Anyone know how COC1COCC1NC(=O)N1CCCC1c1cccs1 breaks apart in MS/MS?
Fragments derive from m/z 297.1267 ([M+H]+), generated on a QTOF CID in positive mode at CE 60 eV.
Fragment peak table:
# m/z|相対強度|帰属
97.011|1.00|C5H5S+
103.055|0.31|
70.066|0.25|C4H8N+
104.062|0.17|
91.055|0.16|
137.042|0.15|C8H9S+
77.039|0.14|
135.027|0.11|C8H7S+
122.019|0.10|C7H6S+
109.011|0.07|C6H5S+
93.071|0.05|
78.047|0.05|
